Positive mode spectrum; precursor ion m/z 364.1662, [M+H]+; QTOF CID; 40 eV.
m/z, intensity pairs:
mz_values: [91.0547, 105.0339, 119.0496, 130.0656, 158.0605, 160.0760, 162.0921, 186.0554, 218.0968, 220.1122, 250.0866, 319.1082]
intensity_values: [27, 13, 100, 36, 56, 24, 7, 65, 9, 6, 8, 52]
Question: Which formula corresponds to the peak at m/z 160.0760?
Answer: C10H10NO+
Question: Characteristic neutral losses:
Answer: C2H7N (dimethylamine or ethylamine) to 319.1082
Question: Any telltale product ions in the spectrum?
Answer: 105.0339 = benzoyl; 91.0547 = benzyl/tropylium
Question: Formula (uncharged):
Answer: C21H21N3O3
Question: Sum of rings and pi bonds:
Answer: 13
Question: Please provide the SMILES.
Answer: c1(-c2ccccc2)nc(C)c(C(=O)NCc2cccc(C(=O)NCC)c2)o1
